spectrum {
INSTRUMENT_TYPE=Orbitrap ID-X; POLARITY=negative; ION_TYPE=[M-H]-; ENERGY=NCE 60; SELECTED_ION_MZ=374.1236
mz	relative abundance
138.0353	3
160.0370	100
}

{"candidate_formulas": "C18H16F3N5O (+0.5 ppm), C10H23F2N7O2S2 (-3.7 ppm), C13H25ClF2N3O3P (+5.0 ppm); 50 CHNOPSFCl formulas within 5 ppm", "formula": "C18H16F3N5O", "smiles": "Cn1nc(-c2cccnc2)cc1CNC(=O)Nc1ccc(C(F)(F)F)cc1"}
